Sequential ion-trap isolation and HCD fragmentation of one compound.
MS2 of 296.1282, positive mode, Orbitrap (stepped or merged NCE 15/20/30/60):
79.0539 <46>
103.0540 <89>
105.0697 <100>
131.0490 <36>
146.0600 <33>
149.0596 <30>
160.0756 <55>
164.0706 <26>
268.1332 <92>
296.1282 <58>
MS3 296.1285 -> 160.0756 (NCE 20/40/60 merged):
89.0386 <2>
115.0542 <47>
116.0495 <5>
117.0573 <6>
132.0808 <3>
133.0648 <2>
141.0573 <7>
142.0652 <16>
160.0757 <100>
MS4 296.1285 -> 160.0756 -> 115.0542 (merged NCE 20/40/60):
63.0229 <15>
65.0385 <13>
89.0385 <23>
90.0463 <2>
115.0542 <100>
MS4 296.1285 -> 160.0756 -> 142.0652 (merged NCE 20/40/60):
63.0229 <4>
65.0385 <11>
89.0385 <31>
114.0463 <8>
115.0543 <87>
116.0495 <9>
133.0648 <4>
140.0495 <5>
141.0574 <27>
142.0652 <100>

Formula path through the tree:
C18H18NO3+ -(C8H8O2)-> C10H10NO+ -(CH3NO)-> C9H7+
C18H18NO3+ -(C8H8O2)-> C10H10NO+ -(H2O)-> C10H8N+
Adduct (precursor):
[M+H]+
Deduce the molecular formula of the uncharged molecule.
C18H17NO3
Which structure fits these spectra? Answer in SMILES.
O=C(O)c1ccc(CCNC(=O)C2Cc3ccccc32)cc1
